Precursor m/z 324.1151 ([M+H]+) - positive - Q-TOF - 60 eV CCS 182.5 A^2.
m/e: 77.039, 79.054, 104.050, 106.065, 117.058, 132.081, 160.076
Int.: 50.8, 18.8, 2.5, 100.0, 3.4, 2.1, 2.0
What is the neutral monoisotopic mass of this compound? 323.1070
Neutral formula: C18H14FN3O2
Which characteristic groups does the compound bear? amide, lactam, nitrile, benzene ring, aryl fluoride
SMILES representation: N#Cc1ccc(F)c(NC(=O)C2CC(=O)N(c3ccccc3)C2)c1
